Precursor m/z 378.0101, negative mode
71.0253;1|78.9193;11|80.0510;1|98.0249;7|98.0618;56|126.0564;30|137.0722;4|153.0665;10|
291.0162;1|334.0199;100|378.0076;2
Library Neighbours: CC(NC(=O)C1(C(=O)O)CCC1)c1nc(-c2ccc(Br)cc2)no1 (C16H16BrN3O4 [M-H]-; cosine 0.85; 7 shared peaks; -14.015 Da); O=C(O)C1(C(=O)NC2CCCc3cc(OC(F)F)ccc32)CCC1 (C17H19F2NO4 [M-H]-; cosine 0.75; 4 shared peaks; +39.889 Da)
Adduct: [M-H]-
Formula: C15H14BrN3O4
Fragments: 334.0199 C14H13BrN3O2-, 126.0564 C6H8NO2-, 98.0618 C5H8NO-, 98.0249 C4H4NO2-, 78.9193 Br-
Smiles: O=C(O)C1(C(=O)NCc2nc(-c3cccc(Br)c3)no2)CCC1
Instrument: Bruker timsTOF Pro 2
Collision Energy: 20/40/60 eV combined
Ccs: 188.8
